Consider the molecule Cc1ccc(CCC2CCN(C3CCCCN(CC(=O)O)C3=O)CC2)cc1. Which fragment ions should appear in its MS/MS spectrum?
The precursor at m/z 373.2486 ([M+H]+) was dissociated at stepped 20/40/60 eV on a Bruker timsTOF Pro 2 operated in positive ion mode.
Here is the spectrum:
mz: [373.250, 98.097, 100.112, 142.087, 105.070, 345.254, 96.081, 202.160, 70.065, 242.190, 232.170, 301.265, 144.102, 204.175]
ab: [100, 38, 24, 20, 8, 8, 5, 5, 4, 3, 3, 3, 3, 2]
